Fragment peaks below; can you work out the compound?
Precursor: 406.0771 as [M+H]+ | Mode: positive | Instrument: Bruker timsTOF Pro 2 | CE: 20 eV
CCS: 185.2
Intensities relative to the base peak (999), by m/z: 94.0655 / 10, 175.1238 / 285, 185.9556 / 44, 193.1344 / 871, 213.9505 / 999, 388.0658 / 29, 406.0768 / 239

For [M+H]+ the neutral molecule weighs 406.0771 - 1.0073 = 405.0698.
Elemental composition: C18H20BrN3O3, +2.5 ppm, RDBE 10.
Fragment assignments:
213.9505 C7H5BrNO2+, loss of C11H16N2O
193.1344 C11H17N2O+, loss of C7H4BrNO2
185.9556 C6H5BrNO+, loss of C12H16N2O2
175.1238 C11H15N2+, loss of C7H6BrNO3
Bond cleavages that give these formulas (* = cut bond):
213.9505 *C(=O)Cn1cc(Br)ccc1=O
193.1344 *N1CCC(O)(Cc2ccncc2)CC1
185.9556 *Cn1cc(Br)ccc1=O
175.1238 *N1CCC(*)(Cc2ccncc2)CC1
Identified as 5-bromo-1-(2-{4-hydroxy-4-[(pyridin-4-yl)methyl]piperidin-1-yl}-2-oxoethyl)-1,2-dihydropyridin-2-one (C18H20BrN3O3); SMILES: O=C(Cn1cc(Br)ccc1=O)N1CCC(O)(Cc2ccncc2)CC1
Heads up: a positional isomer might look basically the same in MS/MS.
